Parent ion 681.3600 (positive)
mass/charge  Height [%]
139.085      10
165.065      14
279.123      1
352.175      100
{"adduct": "[2M+Na]+", "neutral_mass": "329.1852", "formula": "C17H23N5O2", "precursor_ion": "C34H46N10NaO4+", "fragments": "352.175 C17H23N5NaO2+, 139.085 C5H12N2NaO+", "smiles": "CC(NC(=O)NCc1cccc(-c2cnn(C)c2)c1)C(=O)N(C)C", "name": "(2S)-N,N-dimethyl-2-[({[3-(1-methyl-1H-pyrazol-4-yl)phenyl]methyl}carbamoyl)amino]propanamide", "instrument": "Bruker timsTOF Pro 2", "collision_energy": "60 eV", "ccs": "243.9"}
